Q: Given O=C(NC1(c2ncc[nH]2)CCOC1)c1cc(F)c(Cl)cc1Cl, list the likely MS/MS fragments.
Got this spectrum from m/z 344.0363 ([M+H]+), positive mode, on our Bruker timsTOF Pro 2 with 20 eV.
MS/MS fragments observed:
high (over 30%): m/z 137.071 [C7H9N2O+],344.037 [C14H13Cl2FN3O2+]
mid (5 to 30%): m/z 109.077 [C6H9N2+],207.973 [C7H5Cl2FNO+]
low (up to 5%): m/z 155.082,190.947 [C7H2Cl2FO+]
Ion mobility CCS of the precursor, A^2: 174.0
